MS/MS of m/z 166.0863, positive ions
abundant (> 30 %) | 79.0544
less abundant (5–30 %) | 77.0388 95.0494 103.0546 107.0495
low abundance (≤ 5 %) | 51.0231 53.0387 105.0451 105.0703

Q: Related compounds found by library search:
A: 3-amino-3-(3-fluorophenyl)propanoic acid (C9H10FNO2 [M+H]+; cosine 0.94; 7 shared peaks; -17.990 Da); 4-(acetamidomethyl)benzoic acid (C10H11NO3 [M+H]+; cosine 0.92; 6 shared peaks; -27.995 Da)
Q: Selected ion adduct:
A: [M+H]+
Q: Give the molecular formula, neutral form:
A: C9H11NO2
Q: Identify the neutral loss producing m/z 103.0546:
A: CH5NO2
Q: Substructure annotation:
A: carboxylic acid, primary amine, benzene ring
Q: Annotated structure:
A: NC(CC(=O)O)c1ccccc1
Q: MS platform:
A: Orbitrap ID-X
Q: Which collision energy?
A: NCE 60
